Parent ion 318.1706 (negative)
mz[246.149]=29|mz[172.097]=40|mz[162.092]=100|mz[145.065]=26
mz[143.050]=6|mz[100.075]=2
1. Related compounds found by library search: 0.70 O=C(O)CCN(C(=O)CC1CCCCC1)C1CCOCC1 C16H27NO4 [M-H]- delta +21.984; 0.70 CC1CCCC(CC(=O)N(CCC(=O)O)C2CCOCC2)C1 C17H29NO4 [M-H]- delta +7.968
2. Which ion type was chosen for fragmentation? [M-H]-
3. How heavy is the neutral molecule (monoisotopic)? 319.1784
4. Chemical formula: C18H25NO4
5. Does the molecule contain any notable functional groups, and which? carboxylic acid, amide, benzene ring
6. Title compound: 3-[3-(2-methylphenyl)-N-[(oxolan-2-yl)methyl]propanamido]propanoic acid
7. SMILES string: c1cccc(CCC(=O)N(CCC(=O)O)CC2CCCO2)c1C
8. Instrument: Bruker timsTOF Pro 2
9. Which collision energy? 40 eV
10. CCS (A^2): 191.6
